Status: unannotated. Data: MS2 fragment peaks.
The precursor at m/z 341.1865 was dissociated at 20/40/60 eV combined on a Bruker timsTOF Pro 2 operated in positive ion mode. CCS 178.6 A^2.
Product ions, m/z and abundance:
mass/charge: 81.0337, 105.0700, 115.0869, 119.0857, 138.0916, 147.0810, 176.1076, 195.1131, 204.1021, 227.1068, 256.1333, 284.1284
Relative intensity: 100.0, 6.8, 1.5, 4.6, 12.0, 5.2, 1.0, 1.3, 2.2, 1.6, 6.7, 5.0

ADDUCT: [M+H]+
NEUTRAL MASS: 340.1787
FRAGMENTS: 284.1284 C17H18NO3+, 256.1333 C16H18NO2+, 147.0810 C10H11O+, 138.0916 C8H12NO+, 119.0857 C9H11+, 105.0700 C8H9+, 81.0337 C5H5O+
FORMULA: C20H24N2O3
GROUPS: amide; benzene ring; furan
SMILES: Cc1ccc(CCC(=O)NCC(=O)N(Cc2ccco2)C2CC2)cc1
